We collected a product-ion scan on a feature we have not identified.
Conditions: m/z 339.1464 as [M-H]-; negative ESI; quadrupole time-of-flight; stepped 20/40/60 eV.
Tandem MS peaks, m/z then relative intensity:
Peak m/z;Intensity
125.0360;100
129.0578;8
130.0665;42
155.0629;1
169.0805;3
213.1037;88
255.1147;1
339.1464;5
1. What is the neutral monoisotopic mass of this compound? 340.1535
2. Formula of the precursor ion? C18H19N4O3-
3. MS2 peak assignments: 213.1037 C13H13N2O-; 130.0665 C9H8N-; 125.0360 C5H5N2O2-
4. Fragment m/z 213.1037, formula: C13H13N2O-
5. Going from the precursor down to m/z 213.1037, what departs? C5H6N2O2
6. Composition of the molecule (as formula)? C18H20N4O3
7. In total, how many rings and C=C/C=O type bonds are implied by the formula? 11
8. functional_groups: amide; benzene ring; indole; morpholine
9. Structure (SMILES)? Cc1ccc2cc(C(=O)N3CC(C)OC(c4nc(C)no4)C3)[nH]c2c1
